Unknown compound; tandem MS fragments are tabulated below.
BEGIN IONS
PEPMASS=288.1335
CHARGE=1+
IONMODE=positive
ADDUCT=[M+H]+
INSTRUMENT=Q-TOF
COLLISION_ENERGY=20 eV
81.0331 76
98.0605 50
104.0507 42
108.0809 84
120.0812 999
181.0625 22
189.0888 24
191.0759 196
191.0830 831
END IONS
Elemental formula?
C15H17N3O3
What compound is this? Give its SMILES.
c1ccc(N(C)CC(=O)NC(=O)NCc2ccco2)cc1
